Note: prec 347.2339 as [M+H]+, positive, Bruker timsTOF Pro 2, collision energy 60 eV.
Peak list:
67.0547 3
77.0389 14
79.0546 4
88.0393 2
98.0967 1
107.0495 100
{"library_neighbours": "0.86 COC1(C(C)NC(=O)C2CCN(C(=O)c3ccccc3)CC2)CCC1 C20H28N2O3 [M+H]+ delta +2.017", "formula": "C20H30N2O3", "fragments": "107.0495 C7H7O+; 79.0546 C6H7+; 77.0389 C6H5+; 67.0547 C5H7+", "smiles": "CN(CC1CC(O)C1)C(=O)NCc1ccc(OC2CCCCC2)cc1"}
